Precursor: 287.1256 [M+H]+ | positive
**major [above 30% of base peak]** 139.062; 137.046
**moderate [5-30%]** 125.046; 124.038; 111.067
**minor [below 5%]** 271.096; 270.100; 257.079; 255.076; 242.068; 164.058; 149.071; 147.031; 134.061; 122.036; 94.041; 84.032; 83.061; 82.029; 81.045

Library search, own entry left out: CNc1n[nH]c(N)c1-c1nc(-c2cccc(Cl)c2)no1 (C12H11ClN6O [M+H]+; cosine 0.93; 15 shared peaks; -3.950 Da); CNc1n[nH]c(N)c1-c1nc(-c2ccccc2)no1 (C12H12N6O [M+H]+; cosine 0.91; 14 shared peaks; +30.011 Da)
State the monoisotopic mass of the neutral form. 286.1178
Which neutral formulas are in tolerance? C13H14N6O2 (+1.7 ppm), C10H15FN6O3 (-2.2 ppm), C11H24FO3PS (+5.4 ppm), C8H20FN4O4P (-8.0 ppm); 33 CHNOPSFCl formulas within 10 ppm
Best-fit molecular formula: C13H14N6O2
Main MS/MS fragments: 270.100 C13H12N5O2+, 164.058 C6H6N5O+, 147.031 C6H3N4O+, 111.067 C4H7N4+, 94.041 C4H4N3+
What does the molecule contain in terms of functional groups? methoxy; benzene ring; pyrazole
Suggested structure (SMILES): CNc1n[nH]c(N)c1-c1nc(-c2ccc(OC)cc2)no1
Which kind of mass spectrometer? Bruker timsTOF Pro 2
Which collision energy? 40 eV
Collision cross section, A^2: 171.8
